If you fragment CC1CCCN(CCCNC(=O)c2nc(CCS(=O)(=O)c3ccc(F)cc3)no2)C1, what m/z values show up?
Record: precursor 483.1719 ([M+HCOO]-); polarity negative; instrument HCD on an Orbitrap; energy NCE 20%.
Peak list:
TALL [above 30% of base peak] | 41.9984 [CNO-]; 158.9923 [C6H4FO2S-]
MEDIUM [5-30%] | 44.9981; 207.0235 [C9H7N2O2S-]; 417.1608; 437.1665 [C20H26FN4O4S-]
SHORT [below 5%] | 180.1507
